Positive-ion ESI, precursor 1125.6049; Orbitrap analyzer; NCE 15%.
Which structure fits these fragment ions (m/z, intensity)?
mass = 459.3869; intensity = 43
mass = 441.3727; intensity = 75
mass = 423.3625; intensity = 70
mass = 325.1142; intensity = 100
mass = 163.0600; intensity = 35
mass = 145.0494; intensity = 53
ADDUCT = [M+H]+
FORMULA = C54H92O24
SMILES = CC(CCC(OC1OC(CO)C(O)C(O)C1OC1OC(CO)C(O)C(O)C1O)C(C)(C)O)C1CCC2(C)C3CC=C4C(CCC(OC5OC(COC6OC(CO)C(O)C(O)C6O)C(O)C(O)C5O)C4(C)C)C3(C)C(O)CC12C
NAME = Mogroside IV
MAIN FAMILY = Cucurbitaceae
